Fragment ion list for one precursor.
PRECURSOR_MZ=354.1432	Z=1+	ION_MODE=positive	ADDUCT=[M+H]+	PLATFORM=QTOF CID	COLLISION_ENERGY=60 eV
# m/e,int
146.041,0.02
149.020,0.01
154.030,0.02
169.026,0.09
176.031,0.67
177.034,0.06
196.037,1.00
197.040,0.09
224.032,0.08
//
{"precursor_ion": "C17H19F3N3O2+", "formula": "C17H18F3N3O2", "rdbe": "9", "smiles": "O=C(c1cnc2ccccc2c1C(F)(F)F)N1CCN(CCO)CC1"}
